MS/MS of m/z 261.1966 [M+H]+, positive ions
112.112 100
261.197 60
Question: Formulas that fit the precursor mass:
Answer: C16H24N2O (+1.8 ppm), C13H25FN2O2 (-2.6 ppm), C14H29O2P (-4.6 ppm)
Question: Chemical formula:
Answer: C16H24N2O
Question: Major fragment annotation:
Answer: 112.112 C7H14N+
Question: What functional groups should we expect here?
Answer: amide; tertiary amine; benzene ring
Question: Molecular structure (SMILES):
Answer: Cc1cccc(C)c1NC(=O)CN1CCCCCC1
Question: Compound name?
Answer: Pincainide
Question: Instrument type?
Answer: Orbitrap ID-X
Question: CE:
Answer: NCE 20%
